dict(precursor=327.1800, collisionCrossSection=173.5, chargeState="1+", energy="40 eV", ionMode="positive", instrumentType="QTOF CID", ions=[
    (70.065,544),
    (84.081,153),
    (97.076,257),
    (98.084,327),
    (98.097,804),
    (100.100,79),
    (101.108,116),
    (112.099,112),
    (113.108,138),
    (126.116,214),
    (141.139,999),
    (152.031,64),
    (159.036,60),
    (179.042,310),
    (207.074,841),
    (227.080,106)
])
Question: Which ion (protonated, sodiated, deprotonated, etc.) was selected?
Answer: [M+H]+
Question: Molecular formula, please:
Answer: C16H21F3N4
Question: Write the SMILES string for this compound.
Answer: CC(CN1CCN(C)CC1)Nc1ccc(C(F)(F)F)c(C#N)c1
